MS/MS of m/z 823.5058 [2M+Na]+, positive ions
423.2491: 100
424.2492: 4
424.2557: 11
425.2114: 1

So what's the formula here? C21H32N6O2. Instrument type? Bruker timsTOF Pro 2. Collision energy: 40 eV. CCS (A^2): 274.7.
